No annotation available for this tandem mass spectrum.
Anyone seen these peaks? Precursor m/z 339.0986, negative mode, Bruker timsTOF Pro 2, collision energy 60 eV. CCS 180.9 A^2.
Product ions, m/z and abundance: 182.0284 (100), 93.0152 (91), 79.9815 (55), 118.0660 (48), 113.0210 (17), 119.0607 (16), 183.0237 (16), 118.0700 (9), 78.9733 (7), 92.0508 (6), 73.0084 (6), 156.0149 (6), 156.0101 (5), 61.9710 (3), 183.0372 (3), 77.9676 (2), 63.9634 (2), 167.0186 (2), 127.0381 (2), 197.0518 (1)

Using [M-H]-, the arithmetic 339.0986 + 1.0073 gives 340.1059 Da for M.
Elemental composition C16H18F2N2O2S (+0.5 ppm, RDBE 8), picked from 87 formulas within 10 ppm.
Main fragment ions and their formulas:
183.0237 C7H7N2O2S-, loss of C9H10F2
182.0284 C8H8NO2S-, loss of C8H9F2N
113.0210 C6H3F2-, loss of C10H14N2O2S
79.9815 H2NO2S-, loss of C16H15F2N
78.9733 HNO2S-, loss of C16H16F2N
Likely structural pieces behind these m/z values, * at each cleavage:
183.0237 *NC(*)c1cccc(S(N)(=O)=O)c1
182.0284 *CC(*)c1cccc(S(N)(=O)=O)c1
113.0210 *c1cc(F)ccc1F
79.9815 *S(N)(=O)=O
Hence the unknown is CCC(NCc1cc(F)ccc1F)c1cccc(S(N)(=O)=O)c1, corresponding to C16H18F2N2O2S.
